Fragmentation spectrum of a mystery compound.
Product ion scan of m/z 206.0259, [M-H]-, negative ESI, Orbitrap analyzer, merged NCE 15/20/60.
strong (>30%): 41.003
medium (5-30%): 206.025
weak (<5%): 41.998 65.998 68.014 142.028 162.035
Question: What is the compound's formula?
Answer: C10H6FNO3
Question: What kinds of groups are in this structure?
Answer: carboxylic acid; benzene ring; aryl fluoride
Question: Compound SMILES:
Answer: O=C(O)c1cc(-c2ccccc2F)no1
